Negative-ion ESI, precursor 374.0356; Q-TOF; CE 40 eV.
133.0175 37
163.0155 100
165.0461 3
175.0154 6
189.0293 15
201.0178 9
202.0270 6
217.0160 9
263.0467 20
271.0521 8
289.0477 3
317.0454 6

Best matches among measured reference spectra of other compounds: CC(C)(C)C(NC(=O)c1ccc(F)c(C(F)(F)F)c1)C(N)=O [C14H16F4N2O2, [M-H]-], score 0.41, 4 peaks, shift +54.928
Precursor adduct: [M-H]-
Predicted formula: C17H11ClFN3O4
Deduced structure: Cc1onc(-c2ccccc2Cl)c1C(=O)Nc1cc([N+](=O)[O-])ccc1F
